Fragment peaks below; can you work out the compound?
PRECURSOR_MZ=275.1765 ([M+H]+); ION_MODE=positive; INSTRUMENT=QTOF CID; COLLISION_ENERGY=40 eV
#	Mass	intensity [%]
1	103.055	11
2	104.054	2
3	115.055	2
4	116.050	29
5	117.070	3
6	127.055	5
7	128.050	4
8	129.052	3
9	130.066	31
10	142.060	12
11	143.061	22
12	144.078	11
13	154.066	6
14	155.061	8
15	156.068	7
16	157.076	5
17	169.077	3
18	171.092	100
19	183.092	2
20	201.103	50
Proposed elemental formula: C16H22N2O2. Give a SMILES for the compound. CC(C)(O)CCN1CCOC(c2cccc(C#N)c2)C1.
